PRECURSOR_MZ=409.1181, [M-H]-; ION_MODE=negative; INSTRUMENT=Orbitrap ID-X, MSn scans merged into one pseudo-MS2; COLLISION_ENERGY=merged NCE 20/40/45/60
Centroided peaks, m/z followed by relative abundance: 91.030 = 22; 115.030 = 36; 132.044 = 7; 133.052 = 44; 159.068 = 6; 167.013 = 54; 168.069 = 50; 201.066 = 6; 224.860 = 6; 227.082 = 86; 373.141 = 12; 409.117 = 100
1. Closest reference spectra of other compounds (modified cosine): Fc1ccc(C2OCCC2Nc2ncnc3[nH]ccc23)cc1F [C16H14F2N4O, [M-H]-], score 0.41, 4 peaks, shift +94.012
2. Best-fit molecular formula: C20H19ClN6O2
3. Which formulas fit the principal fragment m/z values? 373.141 C20H17N6O2-, 168.069 C11H8N2-, 167.013 C6H4ClN4-, 159.068 C8H7N4-, 133.052 C6H5N4-, 132.044 C6H4N4-, 115.030 C7H3N2-
4. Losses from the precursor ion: ClH (hydrogen chloride) to 373.141
5. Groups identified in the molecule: ester; methoxy; benzene ring; piperidine; imidazole; pyrimidine; aryl chloride
6. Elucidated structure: COC(=O)c1ccc2nc(C3CCN(c4ncnc5[nH]cc(Cl)c45)CC3)[nH]c2c1
